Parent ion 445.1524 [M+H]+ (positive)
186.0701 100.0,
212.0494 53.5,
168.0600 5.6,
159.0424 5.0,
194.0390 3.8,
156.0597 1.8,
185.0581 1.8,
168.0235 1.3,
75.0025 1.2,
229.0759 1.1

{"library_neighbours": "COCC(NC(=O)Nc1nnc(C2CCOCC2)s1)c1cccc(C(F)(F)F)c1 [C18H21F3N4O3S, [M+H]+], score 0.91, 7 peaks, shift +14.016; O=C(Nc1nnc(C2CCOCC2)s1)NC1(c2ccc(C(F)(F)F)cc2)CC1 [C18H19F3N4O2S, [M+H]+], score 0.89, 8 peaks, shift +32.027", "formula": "C19H23F3N4O3S", "fragments": "186.0701 C7H12N3OS+, 159.0424 C8H6F3+", "smiles": "COCCC(NC(=O)Nc1nnc(C2CCOCC2)s1)c1cccc(C(F)(F)F)c1", "name": "1-{3-methoxy-1-[3-(trifluoromethyl)phenyl]propyl}-3-[5-(oxan-4-yl)-1,3,4-thiadiazol-2-yl]urea", "instrument": "Bruker timsTOF Pro 2", "collision_energy": "40 eV", "ccs": "208.5"}
